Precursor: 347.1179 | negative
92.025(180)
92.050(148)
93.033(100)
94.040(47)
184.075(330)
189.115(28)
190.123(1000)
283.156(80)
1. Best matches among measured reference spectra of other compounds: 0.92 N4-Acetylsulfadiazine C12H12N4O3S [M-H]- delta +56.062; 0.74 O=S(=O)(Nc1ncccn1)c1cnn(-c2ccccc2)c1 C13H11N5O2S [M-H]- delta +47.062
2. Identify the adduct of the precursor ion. [M-H]-
3. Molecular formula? C16H20N4O3S
4. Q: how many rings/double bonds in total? 9
5. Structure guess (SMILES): CCC(C)(C)C(=O)Nc1ccc(S(=O)(=O)Nc2ncccn2)cc1
6. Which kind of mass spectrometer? Orbitrap ID-X
7. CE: NCE 60
